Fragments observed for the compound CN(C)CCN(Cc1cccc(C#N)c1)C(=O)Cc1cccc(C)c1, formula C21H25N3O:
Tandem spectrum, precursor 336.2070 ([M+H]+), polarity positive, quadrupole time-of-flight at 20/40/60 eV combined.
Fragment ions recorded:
abundant (over 30%)	291.1512 [C19H19N2O+],116.0503 [C8H6N+]
less abundant (5 to 30%)	336.2084 [C21H26N3O+],220.1131 [C16H14N+],89.0394 [C7H5+]
low abundance (up to 5%)	205.0894,204.0822,192.0830,190.0664,105.0707 [C8H9+]
